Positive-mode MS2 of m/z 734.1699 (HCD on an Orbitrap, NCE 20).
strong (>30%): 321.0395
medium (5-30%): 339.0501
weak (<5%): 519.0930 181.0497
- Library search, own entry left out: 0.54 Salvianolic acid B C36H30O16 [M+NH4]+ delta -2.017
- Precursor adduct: [M+NH4]+
- Predicted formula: C36H28O16
- From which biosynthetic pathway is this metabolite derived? Shikimates and Phenylpropanoids > Lignans > Neolignans
- Which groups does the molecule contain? carboxylic acid, ester, phenol, benzene ring, furan
- Suggested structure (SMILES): O=C(C=Cc1cc(O)c2oc(-c3ccc(O)c(O)c3)c(C(=O)OC(Cc3ccc(O)c(O)c3)C(=O)O)c2c1)OC(Cc1ccc(O)c(O)c1)C(=O)O
- Molecule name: Schizotenuin A
- Top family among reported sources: Lamiaceae
